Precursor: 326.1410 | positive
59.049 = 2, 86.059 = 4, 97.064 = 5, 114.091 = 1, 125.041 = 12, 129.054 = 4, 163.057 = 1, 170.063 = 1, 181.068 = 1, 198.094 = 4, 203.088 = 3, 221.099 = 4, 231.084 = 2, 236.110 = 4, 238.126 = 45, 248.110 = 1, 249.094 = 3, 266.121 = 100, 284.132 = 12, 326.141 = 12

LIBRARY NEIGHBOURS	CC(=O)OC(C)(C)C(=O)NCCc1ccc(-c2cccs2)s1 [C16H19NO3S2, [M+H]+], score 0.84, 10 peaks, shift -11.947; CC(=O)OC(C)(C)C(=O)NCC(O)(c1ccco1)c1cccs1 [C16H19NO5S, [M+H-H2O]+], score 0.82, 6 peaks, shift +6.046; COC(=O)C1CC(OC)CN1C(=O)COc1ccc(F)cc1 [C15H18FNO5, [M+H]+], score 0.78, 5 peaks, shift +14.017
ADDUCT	[M+H]+
CANDIDATE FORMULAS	C11H21ClF5N3 (-2.1 ppm), C16H23NO4S (-3.2 ppm), C16H20FNO5 (+3.6 ppm), C14H17F2N5O2 (-4.0 ppm), C12H25ClN3O3P (+4.7 ppm); 19 CHNOPSFCl formulas within 5 ppm
FORMULA	C16H23NO4S
PRECURSOR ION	C16H24NO4S+
NEUTRAL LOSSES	C2H2O (ketene) to 284.132, C2H4O2 (acetic acid) to 266.121
SMILES	CC(=O)OC(C)(C)C(=O)NCC1(c2ccsc2)CCOCC1
INSTRUMENT	Orbitrap ID-X
COLLISION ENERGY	NCE 15
